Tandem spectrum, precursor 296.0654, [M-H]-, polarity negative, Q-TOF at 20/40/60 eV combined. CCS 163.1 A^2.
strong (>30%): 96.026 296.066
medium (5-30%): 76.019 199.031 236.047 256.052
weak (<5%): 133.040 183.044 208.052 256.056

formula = C13H10F3N3O2
smiles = O=C(Nc1cccc(OCC(F)F)n1)c1ccncc1F
